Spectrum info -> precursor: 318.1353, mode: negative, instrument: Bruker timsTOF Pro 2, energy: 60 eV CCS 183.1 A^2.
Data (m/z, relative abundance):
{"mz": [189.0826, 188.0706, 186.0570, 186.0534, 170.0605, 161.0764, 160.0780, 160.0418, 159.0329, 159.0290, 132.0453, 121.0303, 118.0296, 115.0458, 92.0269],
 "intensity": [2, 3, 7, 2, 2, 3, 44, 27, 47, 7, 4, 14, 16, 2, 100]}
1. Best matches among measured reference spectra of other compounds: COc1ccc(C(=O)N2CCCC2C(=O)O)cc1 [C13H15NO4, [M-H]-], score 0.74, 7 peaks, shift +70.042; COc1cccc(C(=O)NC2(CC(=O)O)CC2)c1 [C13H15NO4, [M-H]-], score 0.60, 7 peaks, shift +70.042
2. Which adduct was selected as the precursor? [M-H]-
3. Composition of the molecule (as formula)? C17H21NO5
4. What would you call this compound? (2R)-1-{4-[(oxolan-2-yl)methoxy]benzoyl}pyrrolidine-2-carboxylic acid
5. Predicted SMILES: O=C(O)C1CCCN1C(=O)c1ccc(OCC2CCCO2)cc1
